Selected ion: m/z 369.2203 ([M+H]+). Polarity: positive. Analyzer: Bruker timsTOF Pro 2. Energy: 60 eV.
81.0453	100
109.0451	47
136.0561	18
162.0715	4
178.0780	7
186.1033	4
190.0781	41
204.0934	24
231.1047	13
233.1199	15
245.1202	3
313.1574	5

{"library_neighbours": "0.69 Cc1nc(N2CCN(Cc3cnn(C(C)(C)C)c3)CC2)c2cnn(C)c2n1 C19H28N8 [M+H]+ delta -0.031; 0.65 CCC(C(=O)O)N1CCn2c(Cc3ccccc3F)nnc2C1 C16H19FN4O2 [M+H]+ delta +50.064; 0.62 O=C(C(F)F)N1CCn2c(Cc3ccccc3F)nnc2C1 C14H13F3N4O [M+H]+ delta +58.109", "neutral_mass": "368.2125", "formula": "C20H25FN6", "name": "1-tert-butyl-4-({3-[(2-fluorophenyl)methyl]-5H,6H,7H,8H-[1,2,4]triazolo[4,3-a]pyrazin-7-yl}methyl)-1H-pyrazole", "smiles": "CC(C)(C)n1cc(CN2CCn3c(Cc4ccccc4F)nnc3C2)cn1"}
